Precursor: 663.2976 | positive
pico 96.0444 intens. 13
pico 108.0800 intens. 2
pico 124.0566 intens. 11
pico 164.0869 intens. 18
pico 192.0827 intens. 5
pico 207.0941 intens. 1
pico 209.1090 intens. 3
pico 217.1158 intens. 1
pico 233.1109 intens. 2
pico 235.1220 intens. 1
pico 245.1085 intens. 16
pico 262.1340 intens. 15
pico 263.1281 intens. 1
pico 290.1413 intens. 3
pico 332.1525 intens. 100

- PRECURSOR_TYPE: [2M+H]+
- Elemental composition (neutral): C16H18FN5O2
- Structural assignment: CC(=O)NCc1cn(C2CCCN(c3cccc(F)c3)C2=O)nn1
- Proper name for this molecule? N-({1-[1-(3-fluorophenyl)-2-oxopiperidin-3-yl]-1H-1,2,3-triazol-4-yl}methyl)acetamide
- Instrument: Bruker timsTOF Pro 2
- Which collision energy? 20/40/60 eV combined
- CCS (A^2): 232.3
